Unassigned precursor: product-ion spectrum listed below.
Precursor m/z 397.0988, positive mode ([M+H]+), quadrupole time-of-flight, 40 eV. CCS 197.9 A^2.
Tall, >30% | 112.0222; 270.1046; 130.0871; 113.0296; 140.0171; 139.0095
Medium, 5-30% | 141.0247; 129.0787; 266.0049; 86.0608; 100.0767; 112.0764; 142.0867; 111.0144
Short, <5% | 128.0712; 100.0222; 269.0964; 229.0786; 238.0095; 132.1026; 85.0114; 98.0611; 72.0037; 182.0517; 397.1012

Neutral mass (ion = [M+H]+): 397.0988 - 1.0073 = 396.0915 Da.
Taking C18H21ClN2O4S from the 209 candidates at 10 ppm (+1.2 ppm error, RDBE 9).
Assign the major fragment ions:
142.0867 C7H12NO2+, loss of C11H10ClNO2S
140.0171 C6H6NOS+, loss of C12H16ClNO3
130.0871 C6H12NO2+, loss of C12H10ClNO2S
129.0787 C6H11NO2+, loss of C12H11ClNO2S
113.0296 C5H7NS+, loss of C13H15ClNO4
112.0764 C6H10NO+, loss of C12H12ClNO3S
112.0222 C5H6NS+, loss of C13H16ClNO4
100.0767 C5H10NO+, loss of C13H12ClNO3S; methylene-morpholinium
86.0608 C4H8NO+, loss of C14H14ClNO3S
With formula C18H21ClN2O4S, the structure that explains the spectrum is Cc1nc(COc2ccc(Cl)cc2)sc1C(=O)N1CC(CO)OCC1C.
